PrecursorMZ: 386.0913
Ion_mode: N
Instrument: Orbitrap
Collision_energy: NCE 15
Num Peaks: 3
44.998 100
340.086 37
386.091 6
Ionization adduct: [M+HCOO]-. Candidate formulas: C18H16ClN3O2 (0.0 ppm), C13H17Cl2N7 (+2.5 ppm), C14H17FN3O4P (-2.9 ppm); 36 CHNOPSFCl formulas within 5 ppm. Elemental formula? C18H16ClN3O2. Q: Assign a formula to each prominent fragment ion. 340.086 C18H15ClN3O2-. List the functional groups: urea, benzene ring, pyridine, furan, aryl chloride. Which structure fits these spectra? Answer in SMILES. O=C(NCc1ccc(Cl)cc1)NCc1ccc(-c2ccoc2)nc1.
